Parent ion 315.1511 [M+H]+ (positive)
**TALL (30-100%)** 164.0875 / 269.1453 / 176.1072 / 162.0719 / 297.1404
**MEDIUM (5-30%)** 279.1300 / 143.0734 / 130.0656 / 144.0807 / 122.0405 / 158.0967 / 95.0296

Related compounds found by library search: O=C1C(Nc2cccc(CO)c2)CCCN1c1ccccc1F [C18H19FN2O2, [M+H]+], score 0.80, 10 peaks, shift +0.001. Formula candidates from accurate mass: C18H19FN2O2 (+2.4 ppm), C8H20F2N8OS (-3.4 ppm), C12H21F3N2O4 (-4.8 ppm), C15H23FN2O2S (-8.3 ppm), C16H27O2PS (-9.9 ppm); 40 CHNOPSFCl formulas within 10 ppm. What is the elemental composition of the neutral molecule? C18H19FN2O2. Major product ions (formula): 297.1404 C18H18FN2O+; 279.1300 C18H16FN2+; 269.1453 C17H18FN2+; 176.1072 C11H14NO+; 164.0875 C10H11FN+; 162.0719 C10H9FN+; 143.0734 C10H9N+; 130.0656 C9H8N+. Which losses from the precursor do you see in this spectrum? H2O (water) to 297.1404, H4O2 (two waters) to 279.1300. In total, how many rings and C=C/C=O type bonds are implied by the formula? 10. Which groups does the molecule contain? lactam, alcohol, aniline nitrogen, benzene ring, aryl fluoride. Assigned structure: O=C1C(Nc2cccc(CO)c2)CCCN1c1cccc(F)c1. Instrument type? Bruker timsTOF Pro 2. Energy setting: stepped 20/40/60 eV. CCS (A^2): 178.1.
